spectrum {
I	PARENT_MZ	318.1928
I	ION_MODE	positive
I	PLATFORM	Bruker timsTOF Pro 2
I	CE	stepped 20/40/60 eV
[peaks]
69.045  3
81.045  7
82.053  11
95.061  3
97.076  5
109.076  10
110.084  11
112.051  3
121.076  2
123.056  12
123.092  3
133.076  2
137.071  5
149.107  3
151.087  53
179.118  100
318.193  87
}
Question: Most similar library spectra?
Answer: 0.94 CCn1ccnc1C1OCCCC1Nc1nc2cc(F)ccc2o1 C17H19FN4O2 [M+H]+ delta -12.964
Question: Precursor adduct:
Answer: [M+H]+
Question: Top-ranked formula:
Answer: C16H23N5O2
Question: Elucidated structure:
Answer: CCOc1cc(NC2CCCOC2c2nccn2CC)ncn1
